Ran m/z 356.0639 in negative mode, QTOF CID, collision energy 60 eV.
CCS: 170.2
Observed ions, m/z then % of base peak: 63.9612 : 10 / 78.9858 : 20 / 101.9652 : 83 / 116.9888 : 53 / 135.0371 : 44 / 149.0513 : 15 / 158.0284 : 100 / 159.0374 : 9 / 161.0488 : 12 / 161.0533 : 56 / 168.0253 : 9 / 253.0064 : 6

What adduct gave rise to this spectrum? [M-H]-. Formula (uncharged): C13H13F2N5O3S. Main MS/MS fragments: 116.9888 CHN4OS-, 101.9652 C2NO2S-, 78.9858 CH3O2S-. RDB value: 9. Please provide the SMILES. O=C(CS(=O)(=O)Cc1nnnn1C1CC1)Nc1ccc(F)cc1F.
